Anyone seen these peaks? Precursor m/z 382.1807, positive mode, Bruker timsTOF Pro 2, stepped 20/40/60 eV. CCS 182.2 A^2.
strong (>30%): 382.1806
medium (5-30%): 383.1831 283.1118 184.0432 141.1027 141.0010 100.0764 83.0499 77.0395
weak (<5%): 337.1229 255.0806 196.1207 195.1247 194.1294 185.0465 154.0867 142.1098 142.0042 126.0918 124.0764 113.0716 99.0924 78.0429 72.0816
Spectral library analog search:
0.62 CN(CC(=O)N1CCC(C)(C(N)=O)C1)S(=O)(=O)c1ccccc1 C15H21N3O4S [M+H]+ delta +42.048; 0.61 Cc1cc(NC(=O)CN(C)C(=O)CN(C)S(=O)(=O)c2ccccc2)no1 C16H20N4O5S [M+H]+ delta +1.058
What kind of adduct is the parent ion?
[M+H]+
Chemical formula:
C18H27N3O4S
Structure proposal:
CCN1CCN(C(=O)CN(C)S(=O)(=O)c2ccccc2)CC12CCOC2
Annotated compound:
N-(2-{6-ethyl-2-oxa-6,9-diazaspiro[4.5]decan-9-yl}-2-oxoethyl)-N-methylbenzenesulfonamide
